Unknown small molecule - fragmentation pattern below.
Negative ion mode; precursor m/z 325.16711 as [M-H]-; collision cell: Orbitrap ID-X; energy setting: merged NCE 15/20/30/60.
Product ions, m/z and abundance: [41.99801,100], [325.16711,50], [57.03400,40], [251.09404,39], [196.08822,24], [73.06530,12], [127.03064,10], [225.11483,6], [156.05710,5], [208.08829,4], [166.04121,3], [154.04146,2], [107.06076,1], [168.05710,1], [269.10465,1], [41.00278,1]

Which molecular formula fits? C15H23FN4O3
Structure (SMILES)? Cc1nc(N(C)CC2CN(C(=O)OC(C)(C)C)C2)[nH]c(=O)c1F
